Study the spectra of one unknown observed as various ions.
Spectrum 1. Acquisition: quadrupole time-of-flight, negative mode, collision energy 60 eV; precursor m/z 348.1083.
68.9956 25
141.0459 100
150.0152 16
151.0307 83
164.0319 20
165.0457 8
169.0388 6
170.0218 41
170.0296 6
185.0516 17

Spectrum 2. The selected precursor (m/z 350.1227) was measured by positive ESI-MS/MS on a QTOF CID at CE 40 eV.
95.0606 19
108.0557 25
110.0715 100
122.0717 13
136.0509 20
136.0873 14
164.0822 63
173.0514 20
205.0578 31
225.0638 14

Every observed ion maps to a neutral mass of 349.1156 from 348.1083 as [M-H]-, 349.1154 from 350.1227 as [M+H]+.
{"formula": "C16H14F3N5O", "fragments": "from the [M-H]- precursor, 170.0218 C8H3F3N-, 164.0319 C9H4F2N-, 151.0307 C10H3N2-, 141.0459 C9H5N2-, 68.9956 CF3-", "smiles": "Cn1cc(N2CCC(Nc3ccc(C(F)(F)F)c(C#N)c3)C2=O)cn1"}
